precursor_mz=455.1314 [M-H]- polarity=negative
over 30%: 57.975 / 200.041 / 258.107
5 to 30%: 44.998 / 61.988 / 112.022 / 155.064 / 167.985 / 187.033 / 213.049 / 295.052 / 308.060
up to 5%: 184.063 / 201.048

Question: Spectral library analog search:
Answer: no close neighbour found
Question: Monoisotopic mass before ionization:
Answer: 456.1387
Question: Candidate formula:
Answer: C23H25ClN4O2S
Question: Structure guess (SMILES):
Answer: COc1ccc(NC(=O)CSC2=NC3(CCN(C)CC3)N=C2c2ccccc2)cc1Cl
Question: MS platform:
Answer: Orbitrap ID-X
Question: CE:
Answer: 60% (normalized)
